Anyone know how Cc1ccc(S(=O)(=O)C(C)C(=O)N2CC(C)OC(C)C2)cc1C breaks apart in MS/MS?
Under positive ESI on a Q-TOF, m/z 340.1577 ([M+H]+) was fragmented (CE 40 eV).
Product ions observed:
77.039	4
79.055	7
86.060	3
98.097	39
100.076	6
103.055	5
105.070	100
112.076	6
114.091	10
115.099	5
116.107	30
126.092	8
127.099	7
133.069	16
133.101	19
138.092	4
142.123	7
153.037	10
156.102	6
169.032	16
Collision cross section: 178.8
